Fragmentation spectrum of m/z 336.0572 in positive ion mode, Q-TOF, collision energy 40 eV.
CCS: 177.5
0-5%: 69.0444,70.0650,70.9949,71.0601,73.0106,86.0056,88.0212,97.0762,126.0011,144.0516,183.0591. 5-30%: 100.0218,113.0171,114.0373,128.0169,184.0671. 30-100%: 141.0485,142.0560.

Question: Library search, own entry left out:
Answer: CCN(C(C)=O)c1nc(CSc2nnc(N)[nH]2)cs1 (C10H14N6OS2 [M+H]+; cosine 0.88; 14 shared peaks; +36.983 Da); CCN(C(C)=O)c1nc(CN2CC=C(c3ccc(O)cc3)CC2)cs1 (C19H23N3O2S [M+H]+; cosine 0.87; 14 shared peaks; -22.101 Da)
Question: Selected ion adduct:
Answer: [M+H]+
Question: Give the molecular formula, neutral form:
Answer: C15H14ClN3O2S
Question: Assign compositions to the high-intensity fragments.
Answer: 142.0560 C6H10N2S+, 141.0485 C6H9N2S+, 113.0171 C4H5N2S+, 100.0218 C4H6NS+, 86.0056 C3H4NS+
Question: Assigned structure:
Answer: CCN(C(C)=O)c1nc(COc2ccc(C#N)cc2Cl)cs1
Question: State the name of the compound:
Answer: N-{4-[(2-chloro-4-cyanophenoxy)methyl]-1,3-thiazol-2-yl}-N-ethylacetamide
